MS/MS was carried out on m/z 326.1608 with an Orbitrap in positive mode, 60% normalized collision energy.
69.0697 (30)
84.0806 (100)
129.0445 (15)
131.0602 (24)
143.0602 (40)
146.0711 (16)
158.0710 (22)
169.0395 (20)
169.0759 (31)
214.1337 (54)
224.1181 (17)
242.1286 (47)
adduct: [M+H]+
formula: C17H19N5O2
fragments: 84.0806 C5H10N+, 69.0697 C5H9+
diagnostic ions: 84.0806 = tetrahydropyridinium (piperidine type)
smiles: CCOC(=O)c1nnn2c1nc(N1CCCCC1)c1ccccc12
name: ethyl 5-piperidino[1,2,3]triazolo[1,5-a]quinazoline-3-carboxylate
